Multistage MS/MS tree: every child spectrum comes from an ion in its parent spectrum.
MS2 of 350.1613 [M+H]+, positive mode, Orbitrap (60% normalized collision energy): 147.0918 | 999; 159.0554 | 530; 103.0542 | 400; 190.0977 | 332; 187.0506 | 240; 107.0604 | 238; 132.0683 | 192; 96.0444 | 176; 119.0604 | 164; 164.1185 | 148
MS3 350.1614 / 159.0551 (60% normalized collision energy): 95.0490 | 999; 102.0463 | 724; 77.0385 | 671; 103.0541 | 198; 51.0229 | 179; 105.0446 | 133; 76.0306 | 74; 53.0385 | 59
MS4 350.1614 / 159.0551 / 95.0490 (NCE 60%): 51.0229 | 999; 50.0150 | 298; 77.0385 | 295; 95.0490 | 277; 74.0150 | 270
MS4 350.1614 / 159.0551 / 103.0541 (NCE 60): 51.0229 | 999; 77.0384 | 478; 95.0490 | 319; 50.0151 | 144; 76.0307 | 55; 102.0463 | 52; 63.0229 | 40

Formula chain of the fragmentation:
C19H20N5O2+, minus C10H13N3O gives C9H7N2O+, minus C3N2 gives C6H7O+
C19H20N5O2+, minus C10H13N3O gives C9H7N2O+, minus CN2O gives C8H7+
Q: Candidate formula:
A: C19H19N5O2
Q: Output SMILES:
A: [nH]1nc(CC(=O)NC2CCN(c3ccccn3)C2)c2ccccc2c1=O
